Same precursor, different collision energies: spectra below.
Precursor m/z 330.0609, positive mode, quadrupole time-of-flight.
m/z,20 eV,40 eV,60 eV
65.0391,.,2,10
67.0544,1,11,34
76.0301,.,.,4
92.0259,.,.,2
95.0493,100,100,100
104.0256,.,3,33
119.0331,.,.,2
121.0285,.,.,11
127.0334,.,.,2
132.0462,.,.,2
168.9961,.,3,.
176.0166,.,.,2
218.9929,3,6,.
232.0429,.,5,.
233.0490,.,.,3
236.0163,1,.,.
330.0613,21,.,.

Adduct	[M+H-CH3OH]+
Fragments	121.0285 C7H5O2+; 104.0256 C7H4O+; 95.0493 C6H7O+; 67.0544 C5H7+
Formula	C15H17F2NO5S
Smiles	COC(=O)C1CCCC1NC(=O)c1ccc(S(=O)(=O)C(F)F)cc1
